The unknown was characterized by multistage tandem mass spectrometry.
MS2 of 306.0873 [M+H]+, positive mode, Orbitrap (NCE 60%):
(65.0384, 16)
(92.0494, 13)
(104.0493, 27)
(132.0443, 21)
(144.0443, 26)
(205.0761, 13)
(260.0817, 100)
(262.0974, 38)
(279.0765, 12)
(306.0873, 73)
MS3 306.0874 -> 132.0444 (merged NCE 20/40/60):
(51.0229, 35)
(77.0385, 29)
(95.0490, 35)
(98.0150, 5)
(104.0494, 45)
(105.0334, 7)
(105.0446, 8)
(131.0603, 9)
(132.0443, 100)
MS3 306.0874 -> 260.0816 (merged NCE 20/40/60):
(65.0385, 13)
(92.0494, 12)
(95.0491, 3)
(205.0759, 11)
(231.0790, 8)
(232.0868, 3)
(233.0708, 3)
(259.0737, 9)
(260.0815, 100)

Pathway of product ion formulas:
C17H12N3O3+ -(CH2O2)-> C16H10N3O+
Formula: C17H11N3O3
Smiles: O=C(O)c1cccc(Nc2ncnc3c2oc2ccccc23)c1
